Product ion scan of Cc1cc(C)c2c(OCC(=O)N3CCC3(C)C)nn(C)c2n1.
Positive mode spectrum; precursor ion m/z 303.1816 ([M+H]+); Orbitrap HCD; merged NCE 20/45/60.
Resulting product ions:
303.1817; 999 (C16H23N4O2+)
178.0976; 665 (C9H12N3O+)
190.0976; 371 (C10H12N3O+)
177.0898; 328
247.1192; 256 (C12H15N4O2+)
163.0740; 247 (C8H9N3O+)
218.0927; 124 (C11H12N3O2+)
124.0757; 101 (C7H10NO+)
